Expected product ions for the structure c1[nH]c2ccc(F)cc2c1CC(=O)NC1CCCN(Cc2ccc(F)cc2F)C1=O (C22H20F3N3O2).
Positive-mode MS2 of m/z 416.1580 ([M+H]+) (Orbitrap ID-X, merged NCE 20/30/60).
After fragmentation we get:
70.0648 <22> = C4H8N+ | 115.0866 <2> = C5H11N2O+ | 127.0351 <73> = C7H5F2+ | 148.0556 <70> = C9H7FN+ | 176.0507 <7> = C10H7FNO+ | 196.0933 <21> = C11H12F2N+ | 223.1044 <3> = C12H13F2N2+ | 241.1149 <100> = C12H15F2N2O+ | 274.0844 <2> | 416.1579 <9> = C22H21F3N3O2+.
